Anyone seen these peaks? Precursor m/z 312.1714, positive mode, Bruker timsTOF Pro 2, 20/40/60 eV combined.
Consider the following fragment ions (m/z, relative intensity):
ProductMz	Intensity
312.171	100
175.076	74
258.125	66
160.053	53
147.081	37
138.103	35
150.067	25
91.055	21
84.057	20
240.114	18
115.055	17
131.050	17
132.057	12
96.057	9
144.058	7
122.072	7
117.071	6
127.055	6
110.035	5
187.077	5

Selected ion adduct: [M+H]+. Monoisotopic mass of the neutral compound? 311.1634. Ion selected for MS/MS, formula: C18H22N3O2+. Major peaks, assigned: 258.125 C14H16N3O2+, 175.076 C11H11O2+, 160.053 C8H6N3O+, 150.067 C7H8N3O+, 147.081 C10H11O+, 138.103 C7H12N3+, 91.055 C7H7+, 84.057 C3H6N3+. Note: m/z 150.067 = C7H8N3O+. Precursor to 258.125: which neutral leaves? C4H6. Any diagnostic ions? 91.055 = benzyl/tropylium. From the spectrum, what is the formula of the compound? C18H21N3O2. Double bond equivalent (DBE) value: 10. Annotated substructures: amide, methoxy, benzene ring, pyrazole. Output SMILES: COc1ccccc1C1CC1C(=O)Nc1ccnn1C1CCC1.
